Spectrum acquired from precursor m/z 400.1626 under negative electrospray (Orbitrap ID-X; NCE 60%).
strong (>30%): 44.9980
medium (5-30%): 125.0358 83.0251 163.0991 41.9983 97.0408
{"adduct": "[M+HCOO]-", "formula": "C18H21N5O3", "precursor_ion": "C19H22N5O5-", "smiles": "COc1ccccc1C(=O)NCC(=O)N1CCn2c(nnc2C2CC2)C1"}
